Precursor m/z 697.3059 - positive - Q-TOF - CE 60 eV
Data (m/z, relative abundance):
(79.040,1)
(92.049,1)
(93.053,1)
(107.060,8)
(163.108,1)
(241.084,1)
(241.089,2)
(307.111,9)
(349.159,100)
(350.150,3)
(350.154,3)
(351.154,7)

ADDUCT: [2M+H]+
FORMULA: C18H24N2O3S
NAME: 3-(propan-2-yl)-4-propoxy-N-[(pyridin-3-yl)methyl]benzene-1-sulfonamide
SMILES: CCCOc1ccc(S(=O)(=O)NCc2cccnc2)cc1C(C)C
